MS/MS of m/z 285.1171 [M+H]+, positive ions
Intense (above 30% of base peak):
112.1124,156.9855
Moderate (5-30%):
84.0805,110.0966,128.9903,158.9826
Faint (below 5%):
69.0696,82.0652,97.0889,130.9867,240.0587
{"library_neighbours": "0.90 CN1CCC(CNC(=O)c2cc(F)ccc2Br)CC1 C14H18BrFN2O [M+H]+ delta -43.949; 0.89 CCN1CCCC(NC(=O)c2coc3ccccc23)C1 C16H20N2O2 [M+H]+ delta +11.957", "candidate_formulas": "C14H18ClFN2O (+2.3 ppm), C7H20N6O2S2 (+3.2 ppm), C9H18F2N4O2S (-7.1 ppm), C10H22FN2O2PS (-8.9 ppm), C11H22ClFN2OS (-9.6 ppm); 30 CHNOPSFCl formulas within 10 ppm", "formula": "C14H18ClFN2O", "fragments": "156.9855 C7H3ClFO+, 112.1124 C7H14N+, 84.0805 C5H10N+", "groups": "amide, tertiary amine, benzene ring, piperidine, aryl fluoride, aryl chloride", "smiles": "c1cc(F)cc(Cl)c1C(=O)NC1CCN(CC)CC1", "instrument": "Bruker timsTOF Pro 2", "collision_energy": "40 eV", "ccs": "161.8"}
